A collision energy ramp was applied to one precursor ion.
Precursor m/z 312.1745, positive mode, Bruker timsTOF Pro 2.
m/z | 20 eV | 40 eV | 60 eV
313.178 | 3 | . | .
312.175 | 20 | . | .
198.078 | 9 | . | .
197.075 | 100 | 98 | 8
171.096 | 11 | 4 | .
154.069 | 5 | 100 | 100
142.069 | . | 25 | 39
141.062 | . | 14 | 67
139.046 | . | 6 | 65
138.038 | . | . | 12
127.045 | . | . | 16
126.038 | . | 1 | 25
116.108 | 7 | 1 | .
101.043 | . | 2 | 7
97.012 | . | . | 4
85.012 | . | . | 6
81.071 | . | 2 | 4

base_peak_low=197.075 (C9H13N2OS+); base_peak_high=154.069 (C8H12NS+)
Which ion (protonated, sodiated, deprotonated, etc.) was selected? [M+H]+. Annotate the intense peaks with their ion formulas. 197.075 C9H13N2OS+, 171.096 C8H15N2S+, 154.069 C8H12NS+, 142.069 C7H12NS+, 141.062 C7H11NS+, 139.046 C7H9NS+, 138.038 C7H8NS+, 127.045 C6H9NS+. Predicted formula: C15H25N3O2S. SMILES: CCc1nc(CCNC(=O)NCC2CCC(O)C2)sc1C.
